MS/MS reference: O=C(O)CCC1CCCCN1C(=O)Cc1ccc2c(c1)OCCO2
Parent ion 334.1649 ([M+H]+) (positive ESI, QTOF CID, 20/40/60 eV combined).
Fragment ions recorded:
77.040 <3%>
105.034 <3%>
121.065 <4%>
122.097 <2%>
123.045 <8%>
140.108 <100%>
149.061 <64%>
158.118 <35%>
334.166 <45%>
CCS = 178.3
